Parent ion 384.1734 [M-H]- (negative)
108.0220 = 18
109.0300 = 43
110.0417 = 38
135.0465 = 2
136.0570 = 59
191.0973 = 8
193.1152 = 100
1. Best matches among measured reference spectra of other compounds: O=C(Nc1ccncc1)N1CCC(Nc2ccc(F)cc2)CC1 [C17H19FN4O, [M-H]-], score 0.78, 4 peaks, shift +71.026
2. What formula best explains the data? C21H24FN3O3
3. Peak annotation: 193.1152 C11H14FN2-; 191.0973 C11H12FN2-; 136.0570 C8H7FN-; 110.0417 C6H5FN-; 109.0300 C6H5O2-
4. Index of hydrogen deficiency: 11
5. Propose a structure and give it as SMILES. c1cc(F)ccc1NC1CCN(C(=O)NCC2COc3ccccc3O2)CC1
6. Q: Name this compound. N-[(2,3-dihydro-1,4-benzodioxin-2-yl)methyl]-4-[(4-fluorophenyl)amino]piperidine-1-carboxamide
7. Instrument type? Bruker timsTOF Pro 2
8. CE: 40 eV
9. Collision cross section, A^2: 202.3
